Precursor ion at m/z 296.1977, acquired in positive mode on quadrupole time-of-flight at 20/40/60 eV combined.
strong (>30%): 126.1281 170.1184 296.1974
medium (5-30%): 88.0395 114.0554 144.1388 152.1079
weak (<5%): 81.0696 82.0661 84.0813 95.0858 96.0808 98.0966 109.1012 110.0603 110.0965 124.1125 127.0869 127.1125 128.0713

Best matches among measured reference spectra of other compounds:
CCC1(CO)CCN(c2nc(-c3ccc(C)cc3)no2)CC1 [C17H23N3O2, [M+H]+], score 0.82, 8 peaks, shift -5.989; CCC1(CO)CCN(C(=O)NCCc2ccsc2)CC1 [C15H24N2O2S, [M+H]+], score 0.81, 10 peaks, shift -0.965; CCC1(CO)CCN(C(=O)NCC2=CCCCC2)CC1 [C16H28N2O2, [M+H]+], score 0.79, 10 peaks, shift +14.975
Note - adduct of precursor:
[M+H]+
Formula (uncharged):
C15H25N3O3
Which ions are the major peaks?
170.1184 C9H16NO2+, 152.1079 C9H14NO+, 144.1388 C8H18NO+, 127.0869 C6H11N2O+, 126.1281 C8H16N+, 124.1125 C8H14N+, 109.1012 C8H13+, 98.0966 C6H12N+
Output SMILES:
CCc1onc(C)c1NC(=O)N1CCCC(CC)(CO)C1
